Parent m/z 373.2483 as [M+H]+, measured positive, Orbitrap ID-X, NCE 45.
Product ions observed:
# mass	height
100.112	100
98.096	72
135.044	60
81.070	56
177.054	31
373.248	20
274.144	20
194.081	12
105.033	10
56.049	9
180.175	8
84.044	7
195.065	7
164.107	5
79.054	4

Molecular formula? C22H32N2O3
Give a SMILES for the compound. C1CC(N2CCC(C)CC2)CCC1NC(=O)CC1COc2ccccc2O1
